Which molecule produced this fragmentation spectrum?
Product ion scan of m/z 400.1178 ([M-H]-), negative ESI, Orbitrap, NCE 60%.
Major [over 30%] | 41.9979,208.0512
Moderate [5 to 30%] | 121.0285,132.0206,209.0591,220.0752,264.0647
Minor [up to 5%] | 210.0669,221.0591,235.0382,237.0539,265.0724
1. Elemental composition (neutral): C24H19NO5
2. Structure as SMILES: O=C(O)CNC(=O)c1c(-c2ccccc2)oc2ccc(OCc3ccccc3)cc12
